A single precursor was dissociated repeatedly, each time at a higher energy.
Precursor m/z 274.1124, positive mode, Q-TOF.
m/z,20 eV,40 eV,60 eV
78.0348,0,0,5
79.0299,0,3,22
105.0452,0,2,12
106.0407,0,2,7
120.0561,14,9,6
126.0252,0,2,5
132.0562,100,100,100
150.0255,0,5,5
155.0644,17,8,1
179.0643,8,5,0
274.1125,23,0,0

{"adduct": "[M+H]+", "fragments": "155.0644 C7H11N2S+; 132.0562 C7H6N3+; 120.0561 C6H6N3+", "formula": "C13H15N5S", "smiles": "CCCc1cnc(NCc2cnc3cnccn23)s1", "name": "N-({imidazo[1,2-a]pyrazin-3-yl}methyl)-5-propyl-1,3-thiazol-2-amine"}
